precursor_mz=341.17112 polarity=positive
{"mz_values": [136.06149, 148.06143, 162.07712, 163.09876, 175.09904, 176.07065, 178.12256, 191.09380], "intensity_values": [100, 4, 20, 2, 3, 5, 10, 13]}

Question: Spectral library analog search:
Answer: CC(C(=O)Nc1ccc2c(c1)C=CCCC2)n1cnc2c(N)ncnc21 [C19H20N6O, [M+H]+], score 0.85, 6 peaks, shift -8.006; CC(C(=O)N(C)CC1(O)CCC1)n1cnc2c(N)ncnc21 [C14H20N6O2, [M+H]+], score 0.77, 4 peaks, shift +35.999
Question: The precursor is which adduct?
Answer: [M+H]+
Question: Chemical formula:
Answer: C17H20N6O2
Question: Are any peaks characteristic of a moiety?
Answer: 136.06149 = protonated adenine
Question: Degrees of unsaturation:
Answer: 11
Question: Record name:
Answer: 2-(6-amino-9H-purin-9-yl)-N-(3-methoxy-2,4-dimethylphenyl)propanamide
Question: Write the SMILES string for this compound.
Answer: COc1c(C)ccc(NC(=O)C(C)n2cnc3c(N)ncnc32)c1C
Question: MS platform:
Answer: Orbitrap ID-X
Question: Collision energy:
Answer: 45% (normalized)
